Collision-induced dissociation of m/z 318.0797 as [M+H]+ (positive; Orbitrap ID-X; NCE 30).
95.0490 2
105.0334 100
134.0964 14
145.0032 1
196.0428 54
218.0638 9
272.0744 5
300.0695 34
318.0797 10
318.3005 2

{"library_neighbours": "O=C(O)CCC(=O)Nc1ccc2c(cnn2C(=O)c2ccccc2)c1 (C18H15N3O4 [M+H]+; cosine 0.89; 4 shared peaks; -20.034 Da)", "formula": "C16H15NO4S", "groups": "carboxylic acid, lactam, ketone, thioether, benzene ring", "smiles": "O=C(O)CC1CC(C(=O)c2ccccc2)=C2SCCN2C1=O", "name": "(8-benzoyl-5-oxo-2,3,6,7-tetrahydro-5H-[1,3]thiazolo[3,2-a]pyridin-6-yl)acetic acid"}
